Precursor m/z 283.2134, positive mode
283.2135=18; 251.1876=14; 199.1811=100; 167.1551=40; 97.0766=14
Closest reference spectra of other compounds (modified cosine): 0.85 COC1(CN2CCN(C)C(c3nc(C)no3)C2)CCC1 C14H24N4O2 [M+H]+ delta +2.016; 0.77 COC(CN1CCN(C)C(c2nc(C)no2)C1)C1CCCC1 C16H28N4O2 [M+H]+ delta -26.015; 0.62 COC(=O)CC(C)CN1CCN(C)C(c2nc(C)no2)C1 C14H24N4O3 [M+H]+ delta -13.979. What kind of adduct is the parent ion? [M+H]+. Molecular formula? C14H26N4O2. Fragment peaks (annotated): 251.1876 C13H23N4O+; 199.1811 C11H23N2O+; 167.1551 C10H19N2+; 97.0766 C5H9N2+. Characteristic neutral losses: CH4O (methanol) to 251.1876. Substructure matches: methoxy; tertiary amine; piperazine. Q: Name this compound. 4-(2-methoxy-2-methylbutyl)-1-methyl-2-(3-methyl-1,2,4-oxadiazol-5-yl)piperazine. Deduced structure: CCC(C)(CN1CCN(C)C(c2nc(C)no2)C1)OC. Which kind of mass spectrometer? Bruker timsTOF Pro 2. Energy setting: 20 eV. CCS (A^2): 162.5.
